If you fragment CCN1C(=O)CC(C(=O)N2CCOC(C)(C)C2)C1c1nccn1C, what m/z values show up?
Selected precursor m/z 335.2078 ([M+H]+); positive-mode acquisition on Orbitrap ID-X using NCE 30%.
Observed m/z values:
138.1024 | 100.0 [C7H12N3+]
220.1082 | 66.7 [C11H14N3O2+]
142.0861 | 57.7 [C7H12NO2+]
335.2080 | 33.7 [C17H27N4O3+]
290.1505 | 21.8 [C15H20N3O3+]
83.0601 | 21.4 [C4H7N2+]
253.1548 | 18.9 [C13H21N2O3+]
175.0501 | 14.0 [C9H7N2O2+]
121.0757 | 11.8 [C7H9N2+]
224.1632 | 11.3
86.0961 | 10.0 [C5H12N+]
176.1183 | 9.7 [C10H14N3+]
